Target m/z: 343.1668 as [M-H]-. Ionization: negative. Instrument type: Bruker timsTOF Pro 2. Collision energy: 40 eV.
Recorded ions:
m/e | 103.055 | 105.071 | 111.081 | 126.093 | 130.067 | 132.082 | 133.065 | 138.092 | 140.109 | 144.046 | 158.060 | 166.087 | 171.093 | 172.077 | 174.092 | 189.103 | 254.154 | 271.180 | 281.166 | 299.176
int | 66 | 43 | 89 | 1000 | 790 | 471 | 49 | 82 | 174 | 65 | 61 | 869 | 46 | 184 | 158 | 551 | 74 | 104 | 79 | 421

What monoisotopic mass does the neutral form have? 344.1736. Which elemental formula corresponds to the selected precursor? C19H23N2O4-. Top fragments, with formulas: 166.087 C9H12NO2-, 130.067 C9H8N-, 126.093 C7H12NO-. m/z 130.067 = C9H8N-. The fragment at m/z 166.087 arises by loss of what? C10H11NO2. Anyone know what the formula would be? C19H24N2O4. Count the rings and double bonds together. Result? 9. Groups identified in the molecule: carboxylic acid; amide; lactam; benzene ring. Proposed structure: O=C(O)c1cccc2c1CCN(C(=O)CN1CCCCCCC1=O)C2.
